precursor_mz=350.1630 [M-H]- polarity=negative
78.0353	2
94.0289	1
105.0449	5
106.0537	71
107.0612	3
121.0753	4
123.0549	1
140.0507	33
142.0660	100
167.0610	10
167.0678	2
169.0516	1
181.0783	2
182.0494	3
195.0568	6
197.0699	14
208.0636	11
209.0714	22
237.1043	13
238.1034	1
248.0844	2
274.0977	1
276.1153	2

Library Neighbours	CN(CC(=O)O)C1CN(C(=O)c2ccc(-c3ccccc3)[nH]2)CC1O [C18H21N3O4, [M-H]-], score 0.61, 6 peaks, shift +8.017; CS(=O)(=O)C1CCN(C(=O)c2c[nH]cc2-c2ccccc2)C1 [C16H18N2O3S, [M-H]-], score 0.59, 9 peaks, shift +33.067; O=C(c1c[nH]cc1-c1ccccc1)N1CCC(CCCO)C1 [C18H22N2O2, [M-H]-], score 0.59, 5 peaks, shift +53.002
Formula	C19H21N5O2
Fragments	237.1043 C15H13N2O-; 209.0714 C13H9N2O-; 197.0699 C12H9N2O-; 195.0568 C12H7N2O-; 167.0610 C11H7N2-; 142.0660 C10H8N-; 140.0507 C10H6N-; 106.0537 C6H6N2-
Smiles	COC1CN(C(=O)c2c[nH]cc2-c2ccccc2)CC1c1cn(C)nn1
Instrument	Bruker timsTOF Pro 2
Collision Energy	60 eV
Ccs	181.7
